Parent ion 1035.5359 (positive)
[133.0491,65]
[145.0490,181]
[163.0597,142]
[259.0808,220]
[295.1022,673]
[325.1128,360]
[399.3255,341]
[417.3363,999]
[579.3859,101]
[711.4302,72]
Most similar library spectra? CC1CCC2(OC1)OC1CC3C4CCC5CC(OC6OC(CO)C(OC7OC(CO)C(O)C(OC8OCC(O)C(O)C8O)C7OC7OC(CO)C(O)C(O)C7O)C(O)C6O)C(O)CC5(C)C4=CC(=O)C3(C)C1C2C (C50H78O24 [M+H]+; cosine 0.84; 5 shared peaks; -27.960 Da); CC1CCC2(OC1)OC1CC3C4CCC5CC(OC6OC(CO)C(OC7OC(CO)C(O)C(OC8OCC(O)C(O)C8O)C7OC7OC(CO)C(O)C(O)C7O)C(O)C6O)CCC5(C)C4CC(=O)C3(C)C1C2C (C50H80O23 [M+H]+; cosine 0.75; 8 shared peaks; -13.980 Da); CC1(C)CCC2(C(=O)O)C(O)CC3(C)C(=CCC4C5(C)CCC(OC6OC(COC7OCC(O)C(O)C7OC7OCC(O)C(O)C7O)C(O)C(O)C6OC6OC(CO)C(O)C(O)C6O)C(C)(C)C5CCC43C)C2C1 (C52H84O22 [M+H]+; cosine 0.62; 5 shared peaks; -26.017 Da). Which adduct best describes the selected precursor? [M+H]+. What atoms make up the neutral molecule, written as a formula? C50H82O22. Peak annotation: 417.3363 C27H45O3+; 399.3255 C27H43O2+; 145.0490 C6H9O4+. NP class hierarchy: Terpenoids / Steroids / Spirostane steroids. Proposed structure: CC1CCC2(OC1)OC1CC3C4CCC5CC(OC6OC(CO)C(OC7OC(COC8OCC(O)C(O)C8O)C(OC8OC(CO)C(O)C(O)C8O)C(O)C7O)C(O)C6O)CCC5(C)C4CCC3(C)C1C2C. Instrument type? Orbitrap ID-X. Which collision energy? NCE 15.
